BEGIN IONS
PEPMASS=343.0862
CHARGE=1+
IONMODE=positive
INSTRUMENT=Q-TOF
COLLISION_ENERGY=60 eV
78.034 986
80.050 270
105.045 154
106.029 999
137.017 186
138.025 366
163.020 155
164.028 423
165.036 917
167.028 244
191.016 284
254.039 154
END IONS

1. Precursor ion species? [M+H]+
2. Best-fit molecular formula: C16H14N4O3S
3. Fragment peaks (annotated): 254.039 C13H8N3OS+, 167.028 C7H7N2OS+, 164.028 C7H6N3S+, 106.029 C6H4NO+, 105.045 C6H5N2+, 80.050 C5H6N+, 78.034 C5H4N+
4. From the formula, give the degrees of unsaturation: 12
5. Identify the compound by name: ethyl N-[6-(pyridine-3-amido)-1,3-benzothiazol-2-yl]carbamate
6. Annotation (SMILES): CCOC(=O)Nc1nc2ccc(NC(=O)c3cccnc3)cc2s1
